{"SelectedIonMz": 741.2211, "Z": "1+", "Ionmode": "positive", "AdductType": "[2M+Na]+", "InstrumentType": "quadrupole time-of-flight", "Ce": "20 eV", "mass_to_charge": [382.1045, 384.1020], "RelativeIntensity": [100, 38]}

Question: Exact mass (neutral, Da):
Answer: 359.1149
Question: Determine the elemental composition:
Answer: C17H18ClN5O2
Question: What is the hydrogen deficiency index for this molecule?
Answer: 11
